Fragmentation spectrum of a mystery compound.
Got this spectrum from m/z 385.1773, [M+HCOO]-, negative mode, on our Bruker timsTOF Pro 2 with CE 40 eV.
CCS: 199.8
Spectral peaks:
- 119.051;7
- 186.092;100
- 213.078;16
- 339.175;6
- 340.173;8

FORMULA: C20H24N2O3
SMILES: O=C(CCCNC(=O)C1CC1)NC(c1cc2ccccc2o1)C1CC1
